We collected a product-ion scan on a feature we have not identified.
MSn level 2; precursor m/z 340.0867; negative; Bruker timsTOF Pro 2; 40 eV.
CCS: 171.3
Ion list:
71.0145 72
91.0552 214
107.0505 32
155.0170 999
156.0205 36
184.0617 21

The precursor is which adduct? [M-H]-
What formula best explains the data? C15H19NO6S
Please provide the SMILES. Cc1ccc(S(=O)(=O)CCC(=O)N2CCOCC2C(=O)O)cc1
